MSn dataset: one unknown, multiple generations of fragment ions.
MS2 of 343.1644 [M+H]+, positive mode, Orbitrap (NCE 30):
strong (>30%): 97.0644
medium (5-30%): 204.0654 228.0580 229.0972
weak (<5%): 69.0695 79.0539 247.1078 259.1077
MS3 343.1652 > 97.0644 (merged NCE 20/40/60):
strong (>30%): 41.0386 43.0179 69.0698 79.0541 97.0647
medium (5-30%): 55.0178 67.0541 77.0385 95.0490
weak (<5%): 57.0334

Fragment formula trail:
C19H23N2O4+ -(C13H14N2O3)-> C6H9O+
{"formula": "C19H22N2O4", "smiles": "Cc1oc(-c2ccccc2)nc1C(=O)N1CCOC2(CCCOC2)C1"}
